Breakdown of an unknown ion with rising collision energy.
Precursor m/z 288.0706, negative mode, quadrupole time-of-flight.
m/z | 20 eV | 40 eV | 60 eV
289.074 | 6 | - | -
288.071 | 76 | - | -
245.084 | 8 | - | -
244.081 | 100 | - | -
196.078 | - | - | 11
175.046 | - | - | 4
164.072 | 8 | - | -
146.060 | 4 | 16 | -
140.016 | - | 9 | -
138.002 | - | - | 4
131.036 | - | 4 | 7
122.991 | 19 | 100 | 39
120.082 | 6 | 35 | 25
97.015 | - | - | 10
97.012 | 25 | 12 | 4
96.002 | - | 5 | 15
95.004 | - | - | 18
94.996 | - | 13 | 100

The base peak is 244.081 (C14H14NOS-) when the collision energy is low and 94.996 (C5H3S-) when it is high.
ADDUCT	[M-H]-
FRAGMENTS	244.081 C14H14NOS-; 122.991 C6H3OS-; 120.082 C8H10N-; 97.012 C5H5S-; 94.996 C5H3S-
FORMULA	C15H15NO3S
SMILES	Cc1cc(C)c(C(=O)O)cc1NC(=O)Cc1ccsc1
